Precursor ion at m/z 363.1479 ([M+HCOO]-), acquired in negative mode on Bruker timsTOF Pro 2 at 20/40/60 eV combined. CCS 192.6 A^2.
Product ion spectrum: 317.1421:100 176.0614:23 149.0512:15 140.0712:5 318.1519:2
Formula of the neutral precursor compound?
C16H19FN4O2
Parent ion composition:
C17H20FN4O4-
Molecular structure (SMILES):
O=C(Nc1cnn(-c2ccccc2F)c1)NC1CCC(O)CC1
Which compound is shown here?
3-[1-(2-fluorophenyl)-1H-pyrazol-4-yl]-1-[(1r,4r)-4-hydroxycyclohexyl]urea
